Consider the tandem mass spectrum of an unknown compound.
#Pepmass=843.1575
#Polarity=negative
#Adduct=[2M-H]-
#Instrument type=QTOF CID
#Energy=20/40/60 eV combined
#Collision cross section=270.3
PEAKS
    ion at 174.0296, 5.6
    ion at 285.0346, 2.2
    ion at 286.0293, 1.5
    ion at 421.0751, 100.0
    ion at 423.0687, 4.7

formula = C18H19ClN4O4S
smiles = CCN(CC)S(=O)(=O)c1cc(C(=O)Nc2ccc3[nH]c(=O)[nH]c3c2)ccc1Cl
